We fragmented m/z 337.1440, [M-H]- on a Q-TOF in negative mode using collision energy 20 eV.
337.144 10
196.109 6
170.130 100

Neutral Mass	338.1510
Formula	C16H23ClN4O2
Smiles	O=C(CNC(=O)NCc1ccc(Cl)cc1)NCC1CCNCC1
Name	2-({[(4-chlorophenyl)methyl]carbamoyl}amino)-N-[(piperidin-4-yl)methyl]acetamide
